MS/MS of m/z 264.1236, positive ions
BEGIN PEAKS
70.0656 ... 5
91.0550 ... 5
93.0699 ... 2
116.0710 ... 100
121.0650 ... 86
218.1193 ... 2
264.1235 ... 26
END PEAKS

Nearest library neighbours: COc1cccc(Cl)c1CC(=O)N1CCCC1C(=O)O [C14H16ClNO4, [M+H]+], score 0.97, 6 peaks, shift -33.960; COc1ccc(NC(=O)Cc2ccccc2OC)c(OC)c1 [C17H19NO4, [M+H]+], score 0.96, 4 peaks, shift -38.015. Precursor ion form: [M+H]+. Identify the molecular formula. C14H17NO4. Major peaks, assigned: 121.0650 C8H9O+; 116.0710 C5H10NO2+; 70.0656 C4H8N+. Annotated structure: COc1ccccc1CC(=O)N1CCCC1C(=O)O. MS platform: Bruker timsTOF Pro 2. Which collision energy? 20 eV. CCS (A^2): 156.0.
